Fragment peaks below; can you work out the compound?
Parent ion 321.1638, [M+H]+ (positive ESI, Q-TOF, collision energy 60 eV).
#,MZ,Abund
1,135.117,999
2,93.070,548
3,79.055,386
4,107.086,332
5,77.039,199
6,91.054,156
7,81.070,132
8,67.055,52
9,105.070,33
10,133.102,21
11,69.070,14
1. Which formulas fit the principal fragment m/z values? 135.117 C10H15+, 107.086 C8H11+, 93.070 C7H9+, 81.070 C6H9+, 79.055 C6H7+
2. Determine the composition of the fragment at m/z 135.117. C10H15+
3. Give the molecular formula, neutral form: C17H24N2O2S
4. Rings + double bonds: 7
5. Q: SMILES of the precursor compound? C12CC3CC(C1)CC(NC(=O)CSCc1cc(C)on1)(C3)C2
